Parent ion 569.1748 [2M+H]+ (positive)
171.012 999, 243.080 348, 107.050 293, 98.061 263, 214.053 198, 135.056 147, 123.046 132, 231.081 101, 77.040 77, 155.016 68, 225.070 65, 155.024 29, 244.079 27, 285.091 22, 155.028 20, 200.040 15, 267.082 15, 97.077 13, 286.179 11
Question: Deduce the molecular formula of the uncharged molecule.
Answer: C12H16N2O4S
Question: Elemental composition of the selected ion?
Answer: C24H33N4O8S2+
Question: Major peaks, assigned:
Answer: 243.080 C10H15N2O3S+; 214.053 C9H12NO3S+; 171.012 C7H7O3S+; 107.050 C7H7O+; 98.061 C5H8NO+
Question: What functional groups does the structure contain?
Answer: lactam; methoxy; sulfonamide; benzene ring
Question: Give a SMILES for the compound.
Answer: COc1ccc(S(=O)(=O)N2CCNC(=O)CC2)cc1
Question: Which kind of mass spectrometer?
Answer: Bruker timsTOF Pro 2
Question: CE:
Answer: 60 eV
Question: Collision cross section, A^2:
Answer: 226.6
